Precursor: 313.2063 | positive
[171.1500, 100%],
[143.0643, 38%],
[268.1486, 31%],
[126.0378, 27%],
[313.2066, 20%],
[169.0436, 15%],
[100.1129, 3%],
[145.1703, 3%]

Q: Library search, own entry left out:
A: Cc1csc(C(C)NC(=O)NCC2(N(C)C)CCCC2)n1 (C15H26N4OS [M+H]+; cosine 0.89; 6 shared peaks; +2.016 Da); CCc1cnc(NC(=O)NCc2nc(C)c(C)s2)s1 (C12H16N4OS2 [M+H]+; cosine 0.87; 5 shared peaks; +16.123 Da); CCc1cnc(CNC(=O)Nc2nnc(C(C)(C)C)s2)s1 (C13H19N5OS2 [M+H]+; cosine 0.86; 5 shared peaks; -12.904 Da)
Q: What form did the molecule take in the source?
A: [M+H]+
Q: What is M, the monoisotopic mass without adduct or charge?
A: 312.1984
Q: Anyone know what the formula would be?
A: C15H28N4OS
Q: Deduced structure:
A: CCC(CC)(CNC(=O)NC(C)c1nc(C)cs1)N(C)C
Q: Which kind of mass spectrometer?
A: Bruker timsTOF Pro 2
Q: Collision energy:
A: 20 eV
Q: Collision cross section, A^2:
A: 175.0
